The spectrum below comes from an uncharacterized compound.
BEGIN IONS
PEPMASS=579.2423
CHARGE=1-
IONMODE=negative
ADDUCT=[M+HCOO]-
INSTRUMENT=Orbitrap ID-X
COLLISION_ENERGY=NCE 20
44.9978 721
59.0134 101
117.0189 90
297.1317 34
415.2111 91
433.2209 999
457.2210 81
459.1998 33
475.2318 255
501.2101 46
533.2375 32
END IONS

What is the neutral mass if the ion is [M+HCOO]-? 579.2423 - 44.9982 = 534.2441 Da.
Formula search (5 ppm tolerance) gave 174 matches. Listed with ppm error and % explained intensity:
C30H32F2N4O3 -0.3 ppm, 99%
C24H34N6O8 +0.5 ppm, 99%
C28H38O10 -4.5 ppm, 100%
The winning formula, C28H38O10, shows a -4.5 ppm deviation and RDBE 10.
Identify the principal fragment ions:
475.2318 C26H35O8-, loss of C3H4O4
433.2209 C24H33O7-, loss of C5H6O5
415.2111 C24H31O6-, loss of C5H8O6
59.0134 C2H3O2-, loss of C27H36O10; acetate or sugar cross-ring ion
44.9978 CHO2-, loss of C28H38O10
Structure: C=C1CC2C3(C)C(O)CC(=O)C(C)(C)C3C(O)C(OC(C)=O)C2(C)C2C(=O)OC(C)(C(=O)OC)C(=O)C12C (C28H38O10).
What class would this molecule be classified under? Lipids and lipid-like molecules > Steroids and steroid derivatives > Steroid lactones
